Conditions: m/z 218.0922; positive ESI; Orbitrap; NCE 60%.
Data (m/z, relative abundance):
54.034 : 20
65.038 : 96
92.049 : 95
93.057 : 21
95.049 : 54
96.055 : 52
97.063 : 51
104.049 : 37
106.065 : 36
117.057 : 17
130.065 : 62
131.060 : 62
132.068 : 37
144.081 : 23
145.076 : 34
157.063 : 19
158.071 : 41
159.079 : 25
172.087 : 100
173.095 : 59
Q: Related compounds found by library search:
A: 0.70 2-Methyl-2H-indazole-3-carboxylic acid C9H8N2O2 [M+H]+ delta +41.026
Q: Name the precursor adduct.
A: [M+H]+
Q: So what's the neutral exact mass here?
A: 217.0851
Q: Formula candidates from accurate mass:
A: C11H11N3O2 (-0.9 ppm), C8H15ClF3N (+1.9 ppm), C6H12ClN7 (+3.0 ppm)
Q: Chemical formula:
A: C11H11N3O2
Q: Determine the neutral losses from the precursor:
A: CH2O2 (formic acid (or H2O + CO)) to 172.087
Q: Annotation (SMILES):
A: Cn1ccc(Nc2ccc(C(=O)O)cc2)n1
